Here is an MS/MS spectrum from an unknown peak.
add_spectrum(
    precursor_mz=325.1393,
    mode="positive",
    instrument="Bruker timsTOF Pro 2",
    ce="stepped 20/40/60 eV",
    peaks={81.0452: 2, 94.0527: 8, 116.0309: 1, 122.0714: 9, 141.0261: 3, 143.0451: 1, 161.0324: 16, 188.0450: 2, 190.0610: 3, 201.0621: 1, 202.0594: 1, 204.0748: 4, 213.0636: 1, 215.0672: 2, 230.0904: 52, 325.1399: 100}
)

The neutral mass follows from [M+H]+ as 325.1393 - 1.0073 = 324.1320 Da.
Accurate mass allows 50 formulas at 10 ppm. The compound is C14H15F3N6 (+3.1 ppm, 9 rings plus double bonds).
Identify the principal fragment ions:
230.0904 C10H11F3N3+, loss of C4H5N3
204.0748 C8H9F3N3+, loss of C6H7N3
161.0324 C6H4F3N2+, loss of C8H12N4
141.0261 C6H3F2N2+, loss of C8H13FN4
122.0714 C6H8N3+, loss of C8H8F3N3
Substructure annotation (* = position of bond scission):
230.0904 *CCN(CC*)c1nc(C)cc(C(F)(F)F)n1
161.0324 *c1nc(C)cc(C(F)(F)F)n1
On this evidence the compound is 4-methyl-2-[4-(pyridazin-4-yl)piperazin-1-yl]-6-(trifluoromethyl)pyrimidine (C14H15F3N6), SMILES Cc1cc(C(F)(F)F)nc(N2CCN(c3ccnnc3)CC2)n1.
